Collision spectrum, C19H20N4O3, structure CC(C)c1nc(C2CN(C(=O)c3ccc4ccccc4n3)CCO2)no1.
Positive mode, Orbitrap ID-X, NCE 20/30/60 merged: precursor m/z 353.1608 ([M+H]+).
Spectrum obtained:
MZ            norm. int.    annotation
=========================================
128.049       0.28          C9H6N+
146.060       1.00
174.055       0.21
180.113       0.07          C9H14N3O+
199.087       0.03          C12H11N2O+
241.098       0.17          C14H13N2O2+
283.119       0.14          C15H15N4O2+
353.160       0.32          C19H21N4O3+
